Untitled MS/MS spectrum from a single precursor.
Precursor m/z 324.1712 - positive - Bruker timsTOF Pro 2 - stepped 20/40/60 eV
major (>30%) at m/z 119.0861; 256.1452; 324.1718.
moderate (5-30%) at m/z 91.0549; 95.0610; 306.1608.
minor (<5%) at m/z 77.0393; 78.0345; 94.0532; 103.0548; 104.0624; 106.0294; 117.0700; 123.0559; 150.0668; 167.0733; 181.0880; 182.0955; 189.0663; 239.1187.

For [M+H]+ the neutral molecule weighs 324.1712 - 1.0073 = 323.1639.
Formula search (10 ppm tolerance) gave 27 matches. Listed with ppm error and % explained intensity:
C10H23FN7O2P +1.3 ppm, 90%
C19H21N3O2 +1.7 ppm, 98%
C9H19F2N9O2 +2.9 ppm, 91%
C14H21F4N3O +5.7 ppm, 91%
C12H18FN9O +6.5 ppm, 98%
Result: C19H21N3O2 (+1.7 ppm, RDBE 11). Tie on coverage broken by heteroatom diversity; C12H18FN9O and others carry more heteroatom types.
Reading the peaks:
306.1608 C19H20N3O+, loss of water (H2O)
256.1452 C15H18N3O+, loss of C4H4O
119.0861 C9H11+, loss of C10H11N3O2
95.0610 C5H7N2+, loss of C14H15NO2
91.0549 C7H7+, loss of C12H15N3O2; benzyl/tropylium
These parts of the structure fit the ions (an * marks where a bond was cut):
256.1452 *Nc1cc(C(=O)NCc2cc(C)cc(C)c2)ccn1
119.0861 *Cc1cc(C)cc(C)c1
95.0610 *Nc1cc(*)ccn1
All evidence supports C19H21N3O2 with the connectivity Cc1cc(C)cc(CNC(=O)c2ccnc(NC(=O)C3CC3)c2)c1.
